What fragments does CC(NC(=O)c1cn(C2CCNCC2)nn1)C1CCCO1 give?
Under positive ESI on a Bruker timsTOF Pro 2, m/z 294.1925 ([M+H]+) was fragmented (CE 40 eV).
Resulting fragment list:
High [over 30%]: [84.0814 [C5H10N+]]
Mid [5 to 30%]: [81.0705 [C6H9+] 82.0658 [C5H8N+] 99.0811 [C6H11O+]]
Low [up to 5%]: [94.0655 [C6H8N+] 116.1070 [C6H14NO+]]
